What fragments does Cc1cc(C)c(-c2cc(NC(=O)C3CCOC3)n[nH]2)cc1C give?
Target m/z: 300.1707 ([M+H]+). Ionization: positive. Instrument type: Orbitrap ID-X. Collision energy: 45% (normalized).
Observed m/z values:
| mz | int |
| ----- | ----- |
| 300.171 | 3 |
| 282.160 | 18 |
| 264.149 | 3 |
| 254.165 | 3 |
| 252.149 | 16 |
| 240.113 | 3 |
| 228.113 | 8 |
| 214.134 | 22 |
| 212.118 | 9 |
| 202.134 | 100 |
| 185.107 | 6 |
| 161.107 | 4 |
| 160.112 | 7 |
| 158.096 | 8 |
| 145.088 | 6 |
| 99.044 | 5 |
| 81.033 | 6 |
| 71.049 | 12 |
| 43.054 | 5 |
| 41.038 | 5 |
